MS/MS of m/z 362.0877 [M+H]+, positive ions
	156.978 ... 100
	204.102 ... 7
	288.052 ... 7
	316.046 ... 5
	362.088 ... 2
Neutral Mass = 361.0806
Formula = C18H19NO3S2
Fragments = 288.052 C15H14NOS2+; 204.102 C12H14NO2+; 156.978 C6H5OS2+
Class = Carboxylic acids and derivatives / Amino acids, peptides, and analogues
Smiles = CCOC(=O)C1Cc2ccccc2CN1C(=O)c1ccc(SC)s1
Instrument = Orbitrap ID-X
Collision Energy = NCE 15%
